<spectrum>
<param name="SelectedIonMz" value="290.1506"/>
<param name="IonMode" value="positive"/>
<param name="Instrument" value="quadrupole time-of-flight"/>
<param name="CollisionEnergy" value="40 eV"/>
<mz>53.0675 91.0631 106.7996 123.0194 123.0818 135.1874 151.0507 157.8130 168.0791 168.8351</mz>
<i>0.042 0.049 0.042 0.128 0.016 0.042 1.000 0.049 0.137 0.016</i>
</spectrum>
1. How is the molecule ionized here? [M+H-NH3]+
2. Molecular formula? C15H22N4O3
3. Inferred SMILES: C(C(N)=O)C1(NC(=O)c2cnn3c2OCCC3)CCCCC1
